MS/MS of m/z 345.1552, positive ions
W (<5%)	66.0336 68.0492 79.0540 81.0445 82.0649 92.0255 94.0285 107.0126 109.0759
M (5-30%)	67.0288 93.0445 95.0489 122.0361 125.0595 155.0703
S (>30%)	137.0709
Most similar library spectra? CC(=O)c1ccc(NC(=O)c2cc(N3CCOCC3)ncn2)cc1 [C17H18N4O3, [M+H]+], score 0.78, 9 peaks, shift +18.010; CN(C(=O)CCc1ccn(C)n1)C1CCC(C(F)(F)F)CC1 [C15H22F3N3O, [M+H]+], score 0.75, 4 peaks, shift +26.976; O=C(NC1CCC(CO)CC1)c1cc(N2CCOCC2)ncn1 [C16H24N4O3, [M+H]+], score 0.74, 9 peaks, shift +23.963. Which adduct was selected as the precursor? [M+H]+. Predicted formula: C17H20N4O4. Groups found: amide; methoxy; benzene ring; morpholine; pyrimidine. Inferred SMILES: COc1cc(NC(=O)c2cc(N3CCOCC3)ncn2)cc(OC)c1. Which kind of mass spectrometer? Orbitrap ID-X. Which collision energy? 60% (normalized).
